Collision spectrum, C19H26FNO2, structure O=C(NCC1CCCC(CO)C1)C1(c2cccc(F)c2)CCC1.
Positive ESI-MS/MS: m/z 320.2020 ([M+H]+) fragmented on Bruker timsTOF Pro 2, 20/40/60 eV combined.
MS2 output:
mz:109.0450, int:0.378, ion:C7H6F+; mz:109.1014, int:0.054, ion:C8H13+; mz:121.0451, int:0.174, ion:C8H6F+; mz:134.0528, int:0.054, ion:C9H7F+; mz:135.0602, int:0.077, ion:C9H8F+; mz:149.0765, int:1.000, ion:C10H10F+; mz:302.1920, int:0.118, ion:C19H25FNO+; mz:320.2026, int:0.333, ion:C19H27FNO2+
